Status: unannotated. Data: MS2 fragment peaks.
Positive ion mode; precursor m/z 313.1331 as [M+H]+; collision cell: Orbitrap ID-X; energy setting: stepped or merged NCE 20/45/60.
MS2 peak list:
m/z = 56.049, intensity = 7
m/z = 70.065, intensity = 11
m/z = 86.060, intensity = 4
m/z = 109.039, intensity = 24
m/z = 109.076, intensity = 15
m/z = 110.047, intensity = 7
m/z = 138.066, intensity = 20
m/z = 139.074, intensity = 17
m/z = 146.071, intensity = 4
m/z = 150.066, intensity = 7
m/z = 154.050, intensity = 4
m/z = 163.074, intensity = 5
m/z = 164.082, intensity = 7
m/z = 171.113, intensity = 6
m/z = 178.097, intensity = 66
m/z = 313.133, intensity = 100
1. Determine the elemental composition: C13H20N4O3S
2. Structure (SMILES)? N(C)(C1CCN(c2nccc(OC)n2)C1)S(=O)(=O)C1CC1
3. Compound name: N-[1-(4-methoxypyrimidin-2-yl)pyrrolidin-3-yl]-N-methylcyclopropanesulfonamide
